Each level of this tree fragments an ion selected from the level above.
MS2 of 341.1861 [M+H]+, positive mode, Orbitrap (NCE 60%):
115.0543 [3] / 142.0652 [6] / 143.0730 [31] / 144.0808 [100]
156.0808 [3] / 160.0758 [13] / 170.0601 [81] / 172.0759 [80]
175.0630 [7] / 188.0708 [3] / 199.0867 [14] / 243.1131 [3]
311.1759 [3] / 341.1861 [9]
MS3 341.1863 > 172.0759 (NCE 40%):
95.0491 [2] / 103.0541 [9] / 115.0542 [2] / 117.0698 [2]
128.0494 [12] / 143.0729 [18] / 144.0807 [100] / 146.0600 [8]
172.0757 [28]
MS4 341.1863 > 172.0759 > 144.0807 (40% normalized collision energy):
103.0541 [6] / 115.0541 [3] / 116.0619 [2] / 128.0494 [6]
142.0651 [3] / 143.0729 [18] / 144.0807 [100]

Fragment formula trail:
C20H25N2O3+ -(C9H15NO2)-> C11H10NO+ -(CO)-> C10H10N+
Q: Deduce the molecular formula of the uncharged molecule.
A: C20H24N2O3
Q: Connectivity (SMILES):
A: Cc1ccc2cc(C(=O)N3CC(C)OC4(CCOCC4)C3)ccc2n1
